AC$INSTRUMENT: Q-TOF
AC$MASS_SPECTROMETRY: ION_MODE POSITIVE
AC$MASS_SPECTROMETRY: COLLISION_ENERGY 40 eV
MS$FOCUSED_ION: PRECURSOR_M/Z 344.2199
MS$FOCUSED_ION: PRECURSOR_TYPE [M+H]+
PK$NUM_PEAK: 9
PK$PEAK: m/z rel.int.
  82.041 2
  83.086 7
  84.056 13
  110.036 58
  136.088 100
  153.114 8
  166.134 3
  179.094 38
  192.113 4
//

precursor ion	C17H26N7O+
fragments	179.094 C8H11N4O+; 153.114 C7H13N4+; 136.088 C7H10N3+; 110.036 C4H4N3O+; 84.056 C3H6N3+
formula	C17H25N7O
smiles	C1CCn2nc(C)nc2C1NC(=O)Nc1ccnn1C1CCCCC1
